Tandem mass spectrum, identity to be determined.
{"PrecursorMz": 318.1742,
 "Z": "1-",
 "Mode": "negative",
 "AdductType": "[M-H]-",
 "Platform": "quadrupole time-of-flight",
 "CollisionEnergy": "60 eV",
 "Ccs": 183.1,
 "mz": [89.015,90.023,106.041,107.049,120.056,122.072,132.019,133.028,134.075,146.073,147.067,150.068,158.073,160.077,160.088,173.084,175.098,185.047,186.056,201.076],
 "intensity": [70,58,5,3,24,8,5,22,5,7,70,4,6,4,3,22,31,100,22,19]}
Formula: C16H22FN5O
Smiles: CC(C)c1nnc2ccc(NC(=O)N3CCCC(C)(F)C3)cn12
